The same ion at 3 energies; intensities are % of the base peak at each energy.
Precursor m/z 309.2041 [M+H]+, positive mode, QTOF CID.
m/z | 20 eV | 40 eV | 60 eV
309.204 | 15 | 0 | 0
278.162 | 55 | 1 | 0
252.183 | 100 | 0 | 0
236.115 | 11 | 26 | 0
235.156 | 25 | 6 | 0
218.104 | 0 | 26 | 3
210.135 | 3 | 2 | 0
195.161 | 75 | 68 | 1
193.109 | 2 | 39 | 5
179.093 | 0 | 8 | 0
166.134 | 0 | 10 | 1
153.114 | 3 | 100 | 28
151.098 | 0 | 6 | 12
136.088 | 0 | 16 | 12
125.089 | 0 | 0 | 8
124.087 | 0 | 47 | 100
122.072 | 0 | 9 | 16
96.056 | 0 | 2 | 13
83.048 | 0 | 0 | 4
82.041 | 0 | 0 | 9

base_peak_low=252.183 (C12H22N5O+); base_peak_high=124.087 (C6H10N3+)
Q: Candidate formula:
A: C14H24N6O2
Q: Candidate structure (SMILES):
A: CNC(=O)NCC(=O)N1CCCC(c2nncn2C(C)C)C1
